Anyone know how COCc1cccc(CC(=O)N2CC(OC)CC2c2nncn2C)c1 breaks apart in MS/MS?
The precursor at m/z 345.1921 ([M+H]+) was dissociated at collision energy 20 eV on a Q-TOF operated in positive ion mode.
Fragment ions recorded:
big peaks (> 30 %): 345.193	313.167
mid-size peaks (5–30 %): 281.141	198.093
small peaks (≤ 5 %): 183.125	170.098	100.077
